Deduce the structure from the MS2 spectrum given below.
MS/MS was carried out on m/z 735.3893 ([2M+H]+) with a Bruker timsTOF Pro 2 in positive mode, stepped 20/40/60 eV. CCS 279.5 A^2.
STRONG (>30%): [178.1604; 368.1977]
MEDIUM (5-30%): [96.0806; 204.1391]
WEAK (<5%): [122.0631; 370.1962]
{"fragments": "368.1977 C21H26N3O3+, 204.1391 C13H18NO+, 178.1604 C12H20N+, 96.0806 C6H10N+", "formula": "C21H25N3O3", "rdbe": "11", "groups": "amide; lactam; benzene ring", "smiles": "C1CCC(n2c(C)cc(C(=O)Nc3ccc4c(c3)NC(=O)CO4)c2C)CC1"}
